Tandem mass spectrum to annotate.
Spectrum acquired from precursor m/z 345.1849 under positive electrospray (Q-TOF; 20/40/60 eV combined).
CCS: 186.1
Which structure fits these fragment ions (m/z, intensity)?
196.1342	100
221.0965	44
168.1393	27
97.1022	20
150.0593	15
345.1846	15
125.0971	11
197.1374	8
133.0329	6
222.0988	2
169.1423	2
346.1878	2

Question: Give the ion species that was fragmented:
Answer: [M+H]+
Question: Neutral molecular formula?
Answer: C16H28N2O4S
Question: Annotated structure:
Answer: O=C(NCC1CCS(=O)(=O)C1)C(C)NC(=O)CC1CCCCC1
